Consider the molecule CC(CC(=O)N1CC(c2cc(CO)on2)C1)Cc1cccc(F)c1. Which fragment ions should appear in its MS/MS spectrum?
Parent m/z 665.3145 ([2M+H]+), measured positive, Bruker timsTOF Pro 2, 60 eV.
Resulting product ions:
HIGH: 155.082 [C7H11N2O2+] | MID: 109.045 [C7H6F+], 126.056, 151.092 [C10H12F+], 161.076 [C11H10F+], 179.086 [C11H12FO+] | LOW: 93.032 [C6H5O+], 97.074 [C5H9N2+]
CCS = 257.0
